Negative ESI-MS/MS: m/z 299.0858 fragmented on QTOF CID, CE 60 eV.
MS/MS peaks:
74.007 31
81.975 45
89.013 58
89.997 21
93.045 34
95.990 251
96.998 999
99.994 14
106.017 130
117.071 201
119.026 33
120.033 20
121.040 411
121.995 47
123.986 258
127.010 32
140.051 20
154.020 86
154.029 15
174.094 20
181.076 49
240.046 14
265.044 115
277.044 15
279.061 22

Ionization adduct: [M-H]-. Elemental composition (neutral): C16H16N2O2S. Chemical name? 2-(2,3-dihydro-1H-indene-5-amido)-N-methylthiophene-3-carboxamide. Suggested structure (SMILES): CNC(=O)c1ccsc1NC(=O)c1ccc2c(c1)CCC2.
